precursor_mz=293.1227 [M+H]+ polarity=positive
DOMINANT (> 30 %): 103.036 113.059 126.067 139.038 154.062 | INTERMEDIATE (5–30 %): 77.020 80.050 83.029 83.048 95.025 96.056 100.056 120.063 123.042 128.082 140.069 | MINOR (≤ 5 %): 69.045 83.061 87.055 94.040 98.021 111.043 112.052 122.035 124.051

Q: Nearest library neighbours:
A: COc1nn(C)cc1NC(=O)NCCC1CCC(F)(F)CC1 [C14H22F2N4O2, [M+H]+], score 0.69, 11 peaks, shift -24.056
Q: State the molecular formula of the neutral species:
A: C11H15F3N4O2
Q: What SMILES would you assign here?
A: O=C(NCC1CC1C(F)(F)F)Nc1cn(C)nc1OC
Q: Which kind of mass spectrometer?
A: Bruker timsTOF Pro 2
Q: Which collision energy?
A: 40 eV
Q: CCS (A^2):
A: 164.7
